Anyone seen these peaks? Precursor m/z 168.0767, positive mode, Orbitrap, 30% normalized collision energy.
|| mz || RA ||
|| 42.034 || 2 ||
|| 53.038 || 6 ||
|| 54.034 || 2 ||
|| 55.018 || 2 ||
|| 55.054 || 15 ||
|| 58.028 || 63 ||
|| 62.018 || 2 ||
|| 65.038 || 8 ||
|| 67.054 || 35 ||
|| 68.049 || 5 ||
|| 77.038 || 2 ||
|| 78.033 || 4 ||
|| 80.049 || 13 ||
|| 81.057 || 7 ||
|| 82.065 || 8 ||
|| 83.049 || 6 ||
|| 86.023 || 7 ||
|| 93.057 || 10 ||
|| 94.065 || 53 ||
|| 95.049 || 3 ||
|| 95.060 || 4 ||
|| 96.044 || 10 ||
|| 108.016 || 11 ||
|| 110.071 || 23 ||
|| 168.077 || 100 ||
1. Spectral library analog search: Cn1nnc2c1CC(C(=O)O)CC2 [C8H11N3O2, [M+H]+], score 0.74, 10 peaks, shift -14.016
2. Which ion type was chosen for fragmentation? [M+H]+
3. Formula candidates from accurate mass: C7H9N3O2 (-0.3 ppm)
4. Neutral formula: C7H9N3O2
5. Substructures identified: carboxylic acid
6. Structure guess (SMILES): O=C(O)Cn1cc(C2CC2)nn1
